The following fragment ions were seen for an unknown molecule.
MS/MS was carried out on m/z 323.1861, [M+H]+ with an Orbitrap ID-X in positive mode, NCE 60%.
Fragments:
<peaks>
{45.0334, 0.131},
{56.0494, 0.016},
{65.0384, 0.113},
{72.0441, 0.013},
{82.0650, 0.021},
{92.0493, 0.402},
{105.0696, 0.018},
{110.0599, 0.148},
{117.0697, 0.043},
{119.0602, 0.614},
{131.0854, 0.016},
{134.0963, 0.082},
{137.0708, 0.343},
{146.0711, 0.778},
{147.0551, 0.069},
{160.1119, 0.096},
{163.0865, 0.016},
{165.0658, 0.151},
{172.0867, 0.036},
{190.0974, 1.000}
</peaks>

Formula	C19H22N4O
Smiles	O=C(NCCN1CCc2ccccc2C1)c1cc(C2CC2)ncn1
